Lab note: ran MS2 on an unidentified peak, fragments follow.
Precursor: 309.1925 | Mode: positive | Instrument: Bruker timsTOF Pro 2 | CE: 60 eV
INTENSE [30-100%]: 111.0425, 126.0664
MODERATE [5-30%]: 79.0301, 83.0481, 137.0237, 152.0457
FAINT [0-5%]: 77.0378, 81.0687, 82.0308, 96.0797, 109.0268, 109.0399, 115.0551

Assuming [M+H]+, what neutral mass results? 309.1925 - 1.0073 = 308.1852 Da.
Filtering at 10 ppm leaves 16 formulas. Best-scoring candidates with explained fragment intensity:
C15H24N4O3 +1.2 ppm, 99%
C13H23F3N4O +9.2 ppm, 93%
C11H20N10O +10.0 ppm, 95%
With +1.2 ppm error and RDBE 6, C15H24N4O3 fits the fragments better than the alternatives.
Key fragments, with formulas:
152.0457 C6H6N3O2+, loss of C9H19NO
126.0664 C5H8N3O+, loss of C10H17NO2
83.0481 C5H7O+, loss of C10H18N4O2
79.0301 C4H3N2+, loss of C11H22N2O3
Portions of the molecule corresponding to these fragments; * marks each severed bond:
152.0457 *C(=O)Nc1ncncc1OC
126.0664 *Nc1ncncc1OC
79.0301 *c1cncnc1*
Best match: 3-(2,2-diethyl-3-methoxycyclobutyl)-1-(5-methoxypyrimidin-4-yl)urea (C15H24N4O3), SMILES CCC1(CC)C(NC(=O)Nc2ncncc2OC)CC1OC
